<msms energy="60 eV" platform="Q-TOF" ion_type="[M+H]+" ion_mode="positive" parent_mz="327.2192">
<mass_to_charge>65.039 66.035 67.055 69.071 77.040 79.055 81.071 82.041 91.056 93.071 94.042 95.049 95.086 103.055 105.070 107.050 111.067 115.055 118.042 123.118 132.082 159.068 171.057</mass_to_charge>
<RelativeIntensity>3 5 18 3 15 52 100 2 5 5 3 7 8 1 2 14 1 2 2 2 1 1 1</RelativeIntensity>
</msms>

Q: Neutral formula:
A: C19H26N4O
Q: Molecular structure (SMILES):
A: CC1(C)C2CCCC2C1NCc1nc(COc2ccccc2)n[nH]1
